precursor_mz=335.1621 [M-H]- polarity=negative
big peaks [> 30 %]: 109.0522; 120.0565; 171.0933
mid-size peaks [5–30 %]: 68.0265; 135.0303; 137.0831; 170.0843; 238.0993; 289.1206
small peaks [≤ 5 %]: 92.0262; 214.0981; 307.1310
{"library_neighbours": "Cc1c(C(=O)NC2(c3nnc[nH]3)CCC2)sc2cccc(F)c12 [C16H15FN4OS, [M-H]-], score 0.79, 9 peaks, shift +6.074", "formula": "C18H20N6O", "precursor_ion": "C18H19N6O-", "groups": "amide; pyridine; imidazole", "smiles": "Cc1c(C(=O)NC2(c3nnc[nH]3)CCC2)ccc2cnc(C3CC3)n12", "instrument": "Bruker timsTOF Pro 2", "collision_energy": "40 eV", "ccs": "187.9"}
